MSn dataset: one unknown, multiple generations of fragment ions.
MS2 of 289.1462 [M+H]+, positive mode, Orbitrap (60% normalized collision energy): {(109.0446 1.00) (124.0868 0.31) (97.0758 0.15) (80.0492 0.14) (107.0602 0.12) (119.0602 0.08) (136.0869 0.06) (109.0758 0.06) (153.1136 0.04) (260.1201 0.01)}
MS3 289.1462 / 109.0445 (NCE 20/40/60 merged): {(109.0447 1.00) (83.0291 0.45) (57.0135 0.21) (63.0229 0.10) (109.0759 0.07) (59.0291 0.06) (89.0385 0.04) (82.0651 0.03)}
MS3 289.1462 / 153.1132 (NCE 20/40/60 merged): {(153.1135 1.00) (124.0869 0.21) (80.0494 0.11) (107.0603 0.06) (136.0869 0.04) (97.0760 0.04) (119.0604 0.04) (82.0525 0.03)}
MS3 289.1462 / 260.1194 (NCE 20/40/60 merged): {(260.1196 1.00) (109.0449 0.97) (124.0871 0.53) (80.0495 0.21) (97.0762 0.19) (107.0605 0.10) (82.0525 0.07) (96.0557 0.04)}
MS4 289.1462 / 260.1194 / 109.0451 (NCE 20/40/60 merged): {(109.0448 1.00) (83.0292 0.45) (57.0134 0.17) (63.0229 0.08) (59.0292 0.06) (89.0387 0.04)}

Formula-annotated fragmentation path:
C15H18FN4O+, minus C8H12N4O gives C7H6F+
C15H18FN4O+, minus C8H5FO gives C7H13N4+
C15H18FN4O+, minus CH3N gives C14H15FN3O+, minus C7H9N3O gives C7H6F+
Proposed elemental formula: C15H17FN4O. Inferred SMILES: O=C(Cc1cccc(F)c1)Nc1cn[nH]c1C1CCNC1.
